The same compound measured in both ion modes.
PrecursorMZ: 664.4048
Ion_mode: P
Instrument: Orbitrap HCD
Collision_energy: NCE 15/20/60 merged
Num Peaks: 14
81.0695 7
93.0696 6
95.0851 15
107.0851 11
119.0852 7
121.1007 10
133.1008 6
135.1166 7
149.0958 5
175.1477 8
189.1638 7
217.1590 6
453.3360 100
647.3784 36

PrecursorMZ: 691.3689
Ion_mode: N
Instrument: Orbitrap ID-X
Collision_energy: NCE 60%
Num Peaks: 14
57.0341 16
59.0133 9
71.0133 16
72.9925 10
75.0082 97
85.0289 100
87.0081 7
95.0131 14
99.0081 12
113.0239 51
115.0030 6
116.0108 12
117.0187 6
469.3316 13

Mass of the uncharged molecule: 646.3710 from 664.4048 as [M+NH4]+, 646.3707 from 691.3689 as [M+HCOO]-.
{"formula": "C36H54O10", "fragments": "from the [M+HCOO]- precursor, 113.0239 C5H5O3-; 85.0289 C4H5O2-; 75.0082 C2H3O3-; 71.0133 C3H3O2-; 57.0341 C3H5O-", "np_class": "Terpenoids; Triterpenoids", "smiles": "CC1(C(=O)O)CCC2(C)CCC3(C)C(=CC(=O)C4C5(C)CCC(OC6OC(C(=O)O)C(O)C(O)C6O)C(C)(C)C5CCC43C)C2C1", "name": "Monoglucuronylglycyrrhetinic acid"}
